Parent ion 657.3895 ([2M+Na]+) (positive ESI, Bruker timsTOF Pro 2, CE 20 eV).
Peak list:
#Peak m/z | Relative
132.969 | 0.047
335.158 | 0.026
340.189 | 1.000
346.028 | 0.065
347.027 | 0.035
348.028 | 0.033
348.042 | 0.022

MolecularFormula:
C19H27NO3
